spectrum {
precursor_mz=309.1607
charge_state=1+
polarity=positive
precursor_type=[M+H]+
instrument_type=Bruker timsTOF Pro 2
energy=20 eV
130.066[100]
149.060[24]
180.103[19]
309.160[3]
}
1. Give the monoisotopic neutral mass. 308.1525
2. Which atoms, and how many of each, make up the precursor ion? C19H21N2O2+
3. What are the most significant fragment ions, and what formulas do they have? 180.103 C10H14NO2+, 149.060 C9H9O2+, 130.066 C9H8N+
4. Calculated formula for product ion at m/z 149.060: C9H9O2+
5. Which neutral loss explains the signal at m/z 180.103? C9H7N
6. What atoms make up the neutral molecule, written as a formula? C19H20N2O2
7. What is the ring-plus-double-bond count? 11
8. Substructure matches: amide; benzene ring; indole
9. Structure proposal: CCOc1ccccc1C(=O)N(C)Cc1cccc2[nH]ccc12
